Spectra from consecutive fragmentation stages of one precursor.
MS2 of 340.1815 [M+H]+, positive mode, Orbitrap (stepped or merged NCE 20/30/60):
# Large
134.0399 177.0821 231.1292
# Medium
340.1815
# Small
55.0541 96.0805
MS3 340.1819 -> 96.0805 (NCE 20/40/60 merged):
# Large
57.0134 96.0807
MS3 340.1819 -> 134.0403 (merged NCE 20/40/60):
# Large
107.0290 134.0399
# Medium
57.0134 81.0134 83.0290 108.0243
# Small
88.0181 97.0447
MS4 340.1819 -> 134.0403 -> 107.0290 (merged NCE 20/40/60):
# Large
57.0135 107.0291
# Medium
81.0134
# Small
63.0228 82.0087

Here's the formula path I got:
C20H23FN3O+ -(C14H13FN2O)-> C6H10N+
C20H23FN3O+ -(C12H18N2O)-> C8H5FN+ -(CHN)-> C7H4F+
From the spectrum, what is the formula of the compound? C20H22FN3O
Tentative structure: Cc1cc(OCC2CCCN(Cc3ccc(C#N)cc3F)C2)ccn1
